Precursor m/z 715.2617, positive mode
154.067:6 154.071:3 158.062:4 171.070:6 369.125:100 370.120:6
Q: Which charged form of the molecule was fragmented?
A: [2M+Na]+
Q: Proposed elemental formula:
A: C18H22N2O3S
Q: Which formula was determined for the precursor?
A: C36H44N4NaO6S2+
Q: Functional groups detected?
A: carboxylic acid; amide; benzene ring; thiazole
Q: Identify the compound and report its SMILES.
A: C(CC(=O)NC(C)c1csc(C(C)C)n1)c1ccc(C(=O)O)cc1
Q: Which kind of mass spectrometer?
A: Bruker timsTOF Pro 2
Q: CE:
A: 60 eV
Q: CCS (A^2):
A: 251.9
